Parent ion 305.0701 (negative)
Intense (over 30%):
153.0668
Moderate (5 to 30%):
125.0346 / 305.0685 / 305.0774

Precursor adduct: [M-H]-. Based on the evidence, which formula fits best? C15H15ClN2O3. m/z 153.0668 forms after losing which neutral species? C8H5ClO. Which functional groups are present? amide; imide; benzene ring; aryl chloride. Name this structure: 2-(2-chlorophenyl)-N-cyclopropyl-N-(2,5-dioxopyrrolidin-3-yl)acetamide. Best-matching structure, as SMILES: O=C1CC(N(C(=O)Cc2ccccc2Cl)C2CC2)C(=O)N1. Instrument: Bruker timsTOF Pro 2. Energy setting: stepped 20/40 eV. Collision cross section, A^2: 171.4.
